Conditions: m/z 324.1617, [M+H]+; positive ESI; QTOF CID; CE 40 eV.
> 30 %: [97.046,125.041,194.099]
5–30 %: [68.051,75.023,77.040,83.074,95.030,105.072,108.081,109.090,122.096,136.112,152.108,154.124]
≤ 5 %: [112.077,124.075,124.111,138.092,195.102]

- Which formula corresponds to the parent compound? C17H22FNO4
- Elucidated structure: O=C(COc1cccc(F)c1)N1CCCC1C1COCCC1O
- Chemical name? 2-(3-fluorophenoxy)-1-[2-(4-hydroxyoxan-3-yl)pyrrolidin-1-yl]ethan-1-one
